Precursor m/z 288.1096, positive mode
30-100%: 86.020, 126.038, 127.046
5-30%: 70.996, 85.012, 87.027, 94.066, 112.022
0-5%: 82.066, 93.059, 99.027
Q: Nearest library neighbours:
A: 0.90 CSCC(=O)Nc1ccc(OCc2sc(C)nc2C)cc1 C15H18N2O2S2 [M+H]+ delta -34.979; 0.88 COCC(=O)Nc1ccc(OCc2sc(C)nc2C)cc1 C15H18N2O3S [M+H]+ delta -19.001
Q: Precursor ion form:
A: [M+H]+
Q: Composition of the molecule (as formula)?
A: C13H21NO2S2
Q: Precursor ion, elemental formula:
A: C13H22NO2S2+
Q: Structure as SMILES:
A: C(C1CCCCC1)S(=O)(=O)Cc1nc(C)c(C)s1
Q: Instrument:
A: Bruker timsTOF Pro 2
Q: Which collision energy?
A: 60 eV
Q: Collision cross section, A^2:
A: 169.9
